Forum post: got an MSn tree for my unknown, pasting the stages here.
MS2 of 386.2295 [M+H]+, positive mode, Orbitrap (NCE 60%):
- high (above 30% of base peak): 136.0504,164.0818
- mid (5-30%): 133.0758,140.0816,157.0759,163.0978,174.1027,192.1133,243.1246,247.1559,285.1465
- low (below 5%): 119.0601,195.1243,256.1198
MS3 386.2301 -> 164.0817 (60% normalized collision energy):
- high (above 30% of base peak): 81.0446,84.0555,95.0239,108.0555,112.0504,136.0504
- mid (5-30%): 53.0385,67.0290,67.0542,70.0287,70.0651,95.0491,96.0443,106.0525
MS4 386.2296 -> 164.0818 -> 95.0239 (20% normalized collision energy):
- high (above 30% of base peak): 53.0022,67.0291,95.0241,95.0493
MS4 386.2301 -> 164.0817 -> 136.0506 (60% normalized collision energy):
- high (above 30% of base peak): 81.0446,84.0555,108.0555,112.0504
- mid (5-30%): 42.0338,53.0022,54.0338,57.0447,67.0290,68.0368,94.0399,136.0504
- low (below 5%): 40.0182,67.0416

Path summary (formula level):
C19H28N7O2+ -(C11H18N4O)-> C8H10N3O+ -(C4H7N)-> C4H3N2O+
C19H28N7O2+ -(C11H18N4O)-> C8H10N3O+ -(C2H4)-> C6H6N3O+
Q: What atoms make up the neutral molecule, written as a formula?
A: C19H27N7O2
Q: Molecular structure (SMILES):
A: CCOc1ccnc(NC2CCN(c3nc(C(=O)N(C)C)nc(C)c3C)C2)n1
